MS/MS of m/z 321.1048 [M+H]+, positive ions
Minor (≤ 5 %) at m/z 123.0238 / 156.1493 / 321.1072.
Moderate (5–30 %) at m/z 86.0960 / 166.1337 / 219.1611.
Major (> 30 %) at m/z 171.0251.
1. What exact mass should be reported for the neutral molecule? 320.0972
2. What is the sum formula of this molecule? C16H14F2N2O3
3. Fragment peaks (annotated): 171.0251 C8H5F2O2+, 123.0238 C7H4FO+
4. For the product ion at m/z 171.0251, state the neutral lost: C8H10N2O
5. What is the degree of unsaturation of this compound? 10
6. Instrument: Orbitrap ID-X
7. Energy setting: 30% (normalized)
